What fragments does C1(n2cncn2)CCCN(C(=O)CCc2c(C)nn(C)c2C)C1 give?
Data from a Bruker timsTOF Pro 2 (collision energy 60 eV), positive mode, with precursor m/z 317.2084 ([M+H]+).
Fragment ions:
82.0650:3
84.0810:35
111.0921:14
123.0919:100
137.1067:2
165.1032:6
Ion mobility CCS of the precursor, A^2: 164.6
